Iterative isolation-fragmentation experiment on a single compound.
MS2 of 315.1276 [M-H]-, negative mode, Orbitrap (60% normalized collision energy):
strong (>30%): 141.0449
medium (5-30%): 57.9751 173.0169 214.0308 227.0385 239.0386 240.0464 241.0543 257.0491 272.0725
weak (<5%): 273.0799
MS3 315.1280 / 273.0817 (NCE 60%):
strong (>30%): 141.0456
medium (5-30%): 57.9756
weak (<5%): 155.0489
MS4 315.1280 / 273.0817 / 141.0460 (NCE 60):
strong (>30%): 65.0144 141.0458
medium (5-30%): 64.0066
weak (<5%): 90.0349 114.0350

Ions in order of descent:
C16H19N4OS-, minus C3H6 gives C13H13N4OS-
Formula: C16H20N4OS
Smiles: COCCn1c(SC(C)C)nnc1-c1c[nH]c2ccccc12
